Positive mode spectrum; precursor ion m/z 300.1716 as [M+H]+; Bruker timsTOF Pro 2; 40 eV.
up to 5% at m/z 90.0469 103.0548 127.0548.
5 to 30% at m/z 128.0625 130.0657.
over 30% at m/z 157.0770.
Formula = C17H21N3O2
Smiles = c1cnn(-c2ccc(CN3CCOCC34CCOC4)cc2)c1
Name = 6-{[4-(1H-pyrazol-1-yl)phenyl]methyl}-2,9-dioxa-6-azaspiro[4.5]decane
